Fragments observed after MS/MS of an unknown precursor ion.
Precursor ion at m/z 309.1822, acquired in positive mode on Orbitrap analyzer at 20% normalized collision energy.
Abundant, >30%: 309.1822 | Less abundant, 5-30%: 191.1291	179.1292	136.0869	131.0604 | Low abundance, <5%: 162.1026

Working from [M+H]+: M = 309.1822 - 1.0073 = 308.1749 Da.
13 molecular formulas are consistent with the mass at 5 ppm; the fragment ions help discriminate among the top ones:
C17H20N6 -0.1 ppm, 100%
C19H23F3 -0.8 ppm, 0%
C14H21FN6O -3.8 ppm, 100%
C16H24N2O4 +4.3 ppm, 11%
Tied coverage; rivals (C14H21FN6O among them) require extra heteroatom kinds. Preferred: C17H20N6, -0.1 ppm, RDBE 11.
Explaining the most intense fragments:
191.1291 C10H15N4+, loss of C7H6N2
179.1292 C9H15N4+, loss of C8H6N2
136.0869 C7H10N3+, loss of C10H11N3
131.0604 C8H7N2+, loss of C9H14N4
Note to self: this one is Cc1nccc(N2CCN(Cc3nc4ccccc4[nH]3)CC2)n1, C17H20N6.
